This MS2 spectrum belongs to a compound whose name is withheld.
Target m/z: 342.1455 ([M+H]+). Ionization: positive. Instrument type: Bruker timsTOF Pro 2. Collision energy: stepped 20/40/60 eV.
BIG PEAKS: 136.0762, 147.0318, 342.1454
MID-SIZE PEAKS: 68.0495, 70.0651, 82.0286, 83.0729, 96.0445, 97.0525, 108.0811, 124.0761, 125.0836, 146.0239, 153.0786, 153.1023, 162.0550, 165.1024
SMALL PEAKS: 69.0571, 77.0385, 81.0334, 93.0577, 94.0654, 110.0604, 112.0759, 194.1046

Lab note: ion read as [M+H]+, so M = 342.1455 - 1.0073 = 341.1382 Da.
Filtering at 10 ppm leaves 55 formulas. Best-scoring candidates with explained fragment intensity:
C11H19N9O2S -0.1 ppm, 100%
C15H20FN3O5 -1.4 ppm, 100%
C18H19N3O4 +2.0 ppm, 100%
Tie-break: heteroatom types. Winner C18H19N3O4 (+2.0 ppm, RDBE 11); runner-up C11H19N9O2S needs more element kinds.
Candidate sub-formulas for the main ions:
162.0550 C9H8NO2+, loss of C9H12N2O2
147.0318 C8H5NO2+, loss of C10H15N2O2
146.0239 C8H4NO2+, loss of C10H16N2O2
136.0762 C8H10NO+, loss of C10H10N2O3
125.0836 C7H11NO+, loss of C11H9N2O3
124.0761 C7H10NO+, loss of C11H10N2O3
97.0525 C5H7NO+, loss of C13H13N2O3
83.0729 C5H9N+, loss of C13H11N2O4
70.0651 C4H8N+, loss of C14H12N2O4; pyrrolinium (proline/pyrrolidine immonium)
The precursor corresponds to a C18H19N3O4 species with structure COc1cc(C#N)ccc1OCC(=O)N1CCCC1c1cc(C)no1.
Stereoisomers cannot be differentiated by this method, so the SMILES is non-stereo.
